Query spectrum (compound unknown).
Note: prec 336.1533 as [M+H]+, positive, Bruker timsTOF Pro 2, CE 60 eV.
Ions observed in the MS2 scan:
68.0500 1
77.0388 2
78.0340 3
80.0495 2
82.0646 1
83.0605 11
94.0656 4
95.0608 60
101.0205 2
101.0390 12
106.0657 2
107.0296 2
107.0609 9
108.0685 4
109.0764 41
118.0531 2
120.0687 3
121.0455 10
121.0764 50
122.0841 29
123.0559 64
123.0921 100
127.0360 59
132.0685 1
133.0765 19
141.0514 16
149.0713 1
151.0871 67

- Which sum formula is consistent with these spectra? C17H19F2N3O2
- Give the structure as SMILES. Cc1c[nH]c(C2(NC(=O)CCc3ccc(F)cc3F)CCOC2)n1
